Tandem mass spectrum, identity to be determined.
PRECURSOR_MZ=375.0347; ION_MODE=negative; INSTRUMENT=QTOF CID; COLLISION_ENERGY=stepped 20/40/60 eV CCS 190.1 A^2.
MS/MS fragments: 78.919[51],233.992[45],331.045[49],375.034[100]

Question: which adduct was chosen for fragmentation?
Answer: [M-H]-
Question: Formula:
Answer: C17H17BrN2O3
Question: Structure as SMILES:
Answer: Cn1c(C(=O)N2CCC(C(=O)O)C2)ccc1-c1ccccc1Br
Question: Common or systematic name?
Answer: 1-[5-(2-bromophenyl)-1-methyl-1H-pyrrole-2-carbonyl]pyrrolidine-3-carboxylic acid
